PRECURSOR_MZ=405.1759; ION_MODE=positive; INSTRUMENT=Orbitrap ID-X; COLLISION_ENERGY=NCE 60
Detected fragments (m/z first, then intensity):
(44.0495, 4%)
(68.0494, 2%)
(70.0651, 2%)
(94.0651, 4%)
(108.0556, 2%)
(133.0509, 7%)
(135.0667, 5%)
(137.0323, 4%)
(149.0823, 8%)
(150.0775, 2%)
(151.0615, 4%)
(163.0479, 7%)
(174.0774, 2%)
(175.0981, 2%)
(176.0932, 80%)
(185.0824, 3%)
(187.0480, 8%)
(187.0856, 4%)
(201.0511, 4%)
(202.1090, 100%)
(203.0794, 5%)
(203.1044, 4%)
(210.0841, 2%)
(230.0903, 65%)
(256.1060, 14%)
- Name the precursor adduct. [M+H]+
- What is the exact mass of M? 404.1685
- Molecular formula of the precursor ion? C18H20F3N8+
- What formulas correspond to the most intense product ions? 256.1060 C12H13F3N3+, 230.0903 C10H11F3N3+, 202.1090 C10H12N5+, 187.0480 C8H6F3N2+, 176.0932 C8H10N5+
- m/z 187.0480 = C8H6F3N2+
- If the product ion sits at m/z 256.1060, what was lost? C6H7N5
- From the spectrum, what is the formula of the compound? C18H19F3N8
- What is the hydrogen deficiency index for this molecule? 12
- Structural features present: aniline nitrogen; piperazine; imidazole; pyrimidine; trifluoromethyl
- Proposed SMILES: Cn1cnc2c(N3CCN(c4cc(C(F)(F)F)nc(C5CC5)n4)CC3)ncnc21
- Can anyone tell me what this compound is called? 6-{4-[2-cyclopropyl-6-(trifluoromethyl)pyrimidin-4-yl]piperazin-1-yl}-9-methyl-9H-purine
